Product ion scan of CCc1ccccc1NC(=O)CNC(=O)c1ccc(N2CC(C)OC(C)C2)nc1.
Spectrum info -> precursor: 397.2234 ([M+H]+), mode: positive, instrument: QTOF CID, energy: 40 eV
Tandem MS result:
Mass         height       Annotation
133.076      3            C8H9N2+
134.060      8            C8H8NO+
147.092      2            C9H11N2+
161.071      37           C9H9N2O+
190.098      100          C10H12N3O+
201.103      5            C12H13N2O+
219.113      95           C12H15N2O2+
230.129      33           C13H16N3O+
248.140      69           C13H18N3O2+
Collision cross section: 216.4
